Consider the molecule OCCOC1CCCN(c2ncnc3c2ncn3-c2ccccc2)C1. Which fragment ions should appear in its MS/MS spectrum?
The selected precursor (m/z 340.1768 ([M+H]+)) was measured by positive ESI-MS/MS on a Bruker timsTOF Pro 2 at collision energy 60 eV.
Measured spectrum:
116.050 -> 0.16,
120.056 -> 0.07,
141.045 -> 0.19,
143.061 -> 0.07,
168.056 -> 0.46,
170.072 -> 0.13,
195.067 -> 0.72,
197.082 -> 0.30,
210.088 -> 0.09,
211.089 -> 0.07,
212.094 -> 0.12,
223.098 -> 0.13,
224.094 -> 0.36,
236.094 -> 0.17,
250.109 -> 1.00,
278.141 -> 0.07
